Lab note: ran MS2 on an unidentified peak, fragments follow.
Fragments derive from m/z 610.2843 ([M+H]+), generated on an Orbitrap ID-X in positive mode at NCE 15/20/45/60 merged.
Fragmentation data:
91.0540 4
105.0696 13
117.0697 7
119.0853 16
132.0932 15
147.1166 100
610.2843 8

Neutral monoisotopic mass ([M+H]+): 610.2843 - 1.0073 = 609.2770 Da
formula_candidates=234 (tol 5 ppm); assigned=C35H39N5O3S; error=-0.6 ppm; rdbe=19
Taking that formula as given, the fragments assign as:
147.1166 C11H15+, loss of C24H25N5O3S
132.0932 C10H12+, loss of C25H28N5O3S
119.0853 C9H11+, loss of C26H29N5O3S
117.0697 C9H9+, loss of C26H31N5O3S
105.0696 C8H9+, loss of C27H31N5O3S
Observed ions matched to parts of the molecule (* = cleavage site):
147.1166 *Cc1ccc(C(C)(C)C)cc1
132.0932 *c1ccc(C(C)(C)C)cc1
105.0696 *CCc1ccc(*)cc1
The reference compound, CCn1c(CCCc2ccc(-c3ccc(NS(=O)(=O)c4ccccc4)cn3)cc2)nn(Cc2ccc(C(C)(C)C)cc2)c1=O, has the formula C35H39N5O3S.
